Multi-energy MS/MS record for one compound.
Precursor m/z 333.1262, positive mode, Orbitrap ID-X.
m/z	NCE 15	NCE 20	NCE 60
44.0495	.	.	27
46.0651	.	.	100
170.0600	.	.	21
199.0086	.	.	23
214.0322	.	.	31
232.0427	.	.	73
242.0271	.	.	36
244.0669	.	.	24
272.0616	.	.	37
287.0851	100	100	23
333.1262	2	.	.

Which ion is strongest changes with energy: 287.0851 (C15H15N2O2S+) at the low end, 46.0651 (C2H8N+) at the high end.
ADDUCT: [M+H]+
FORMULA: C17H20N2O3S
SMILES: O(CC)C(=O)c1c(-c2ccc(OC)cc2)csc1N=CN(C)C
